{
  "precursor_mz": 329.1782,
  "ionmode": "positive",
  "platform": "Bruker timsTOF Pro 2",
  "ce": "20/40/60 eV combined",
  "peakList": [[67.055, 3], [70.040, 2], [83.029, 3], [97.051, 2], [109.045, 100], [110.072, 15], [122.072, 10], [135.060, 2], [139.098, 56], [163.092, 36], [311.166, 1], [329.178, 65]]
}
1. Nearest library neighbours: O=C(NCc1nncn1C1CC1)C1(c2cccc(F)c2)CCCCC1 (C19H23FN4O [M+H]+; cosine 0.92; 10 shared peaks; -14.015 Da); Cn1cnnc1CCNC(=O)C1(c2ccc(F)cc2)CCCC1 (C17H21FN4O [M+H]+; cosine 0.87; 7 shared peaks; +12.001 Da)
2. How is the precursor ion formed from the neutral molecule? [M+H]+
3. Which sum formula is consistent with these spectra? C18H21FN4O
4. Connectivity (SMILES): C(NC(=O)C1(c2cccc(F)c2)CCCC1)c1nncn1C1CC1
5. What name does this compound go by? N-[(4-cyclopropyl-4H-1,2,4-triazol-3-yl)methyl]-1-(3-fluorophenyl)cyclopentane-1-carboxamide
